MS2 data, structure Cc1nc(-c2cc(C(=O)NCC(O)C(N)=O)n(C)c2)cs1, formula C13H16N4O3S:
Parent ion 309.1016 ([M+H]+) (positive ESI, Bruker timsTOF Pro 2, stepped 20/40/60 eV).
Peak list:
TALL: 205.0446 [C10H9N2OS+]
MEDIUM: 136.0222, 177.0491 [C9H9N2S+], 179.0647 [C9H11N2S+]
SHORT: 94.0655, 104.0499, 109.0112, 138.0380, 162.0257 [C8H6N2S+], 190.0204 [C9H6N2OS+], 309.1029 [C13H17N4O3S+]
